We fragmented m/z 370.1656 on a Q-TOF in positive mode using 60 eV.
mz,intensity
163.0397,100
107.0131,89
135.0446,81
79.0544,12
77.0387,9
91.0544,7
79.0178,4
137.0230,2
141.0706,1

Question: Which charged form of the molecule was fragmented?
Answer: [M+H]+
Question: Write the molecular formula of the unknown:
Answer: C21H23NO5
Question: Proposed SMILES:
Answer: CC(C)N(Cc1ccccc1)C(=O)COC(=O)c1ccc2c(c1)OCCO2
Question: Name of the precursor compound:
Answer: [benzyl(propan-2-yl)carbamoyl]methyl 2,3-dihydro-1,4-benzodioxine-6-carboxylate
